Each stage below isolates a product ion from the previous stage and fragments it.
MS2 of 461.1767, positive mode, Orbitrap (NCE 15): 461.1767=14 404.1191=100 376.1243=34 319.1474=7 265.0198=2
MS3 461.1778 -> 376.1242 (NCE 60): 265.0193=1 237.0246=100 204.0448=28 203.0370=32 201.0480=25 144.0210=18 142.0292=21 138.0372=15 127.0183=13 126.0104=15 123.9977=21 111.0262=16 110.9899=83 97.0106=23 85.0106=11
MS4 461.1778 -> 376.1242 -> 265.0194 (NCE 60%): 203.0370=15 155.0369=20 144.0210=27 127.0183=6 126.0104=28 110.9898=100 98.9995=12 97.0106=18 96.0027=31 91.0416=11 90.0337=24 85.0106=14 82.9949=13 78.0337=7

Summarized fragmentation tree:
C23H30ClN4O2S+ -(C4H7NO)-> C19H23ClN3OS+ -(C7H13N)-> C12H10ClN2OS+
Question: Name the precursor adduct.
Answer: [M+H]+
Question: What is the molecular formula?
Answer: C23H29ClN4O2S
Question: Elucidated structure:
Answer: Cc1ncc(Cl)cc1NCc1ccc(C(=O)NC(CC2CCCC2)C(=O)NC2CC2)s1
